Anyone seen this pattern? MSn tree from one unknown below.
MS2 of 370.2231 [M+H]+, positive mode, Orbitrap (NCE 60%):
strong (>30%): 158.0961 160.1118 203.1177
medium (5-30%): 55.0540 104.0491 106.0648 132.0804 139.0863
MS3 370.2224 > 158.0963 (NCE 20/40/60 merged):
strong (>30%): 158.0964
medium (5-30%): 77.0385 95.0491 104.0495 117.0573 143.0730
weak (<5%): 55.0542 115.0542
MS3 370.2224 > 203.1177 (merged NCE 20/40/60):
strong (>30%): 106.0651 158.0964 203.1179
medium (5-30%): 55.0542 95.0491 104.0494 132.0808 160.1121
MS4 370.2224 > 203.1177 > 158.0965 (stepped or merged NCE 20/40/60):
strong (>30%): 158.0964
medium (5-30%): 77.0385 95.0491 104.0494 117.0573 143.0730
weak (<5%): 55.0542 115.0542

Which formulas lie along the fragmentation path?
C20H28N5O2+ -(C9H16N4O2)-> C11H12N+
C20H28N5O2+ -(C8H13N3O)-> C12H15N2O+ -(CH3NO)-> C11H12N+
Formula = C20H27N5O2
Smiles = C(NC(=O)N1CCCC(c2nc(C)no2)C1)C1CCN(c2ccccc2)C1
